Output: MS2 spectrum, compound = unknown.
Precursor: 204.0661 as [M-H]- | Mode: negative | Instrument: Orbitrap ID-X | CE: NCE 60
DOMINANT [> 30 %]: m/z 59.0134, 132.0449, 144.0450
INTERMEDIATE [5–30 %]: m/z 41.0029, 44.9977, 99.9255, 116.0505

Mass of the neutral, [M-H]- basis: 204.0661 + 1.0073 = 205.0734 Da
Mass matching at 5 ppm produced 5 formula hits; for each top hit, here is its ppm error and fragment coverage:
C6H12ClN5O +1.7 ppm, 61%
C5H12N5O2P +2.5 ppm, 94%
C11H11NO3 -2.5 ppm, 94%
Candidate C11H11NO3 preferred (-2.5 ppm, RDBE 7); candidates such as C5H12N5O2P achieve the same coverage only with more heteroatom kinds.
Fragment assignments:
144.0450 C9H6NO-, loss of acetic acid (C2H4O2)
132.0449 C8H6NO-, loss of C3H4O2
116.0505 C8H6N-, loss of C3H4O3
59.0134 C2H3O2-, loss of C9H7NO; acetate or sugar cross-ring ion
44.9977 CHO2-, loss of C10H9NO
41.0029 C2HO-, loss of C9H9NO2
Fragment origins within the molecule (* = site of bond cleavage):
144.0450 *CC1C(=O)Nc2ccccc21
132.0449 *C1C(=O)Nc2ccccc21
59.0134 *CC(=O)O
Our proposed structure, O=C(O)CCC1C(=O)Nc2ccccc21, matches the formula C11H11NO3.
Structural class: Indoles and derivatives
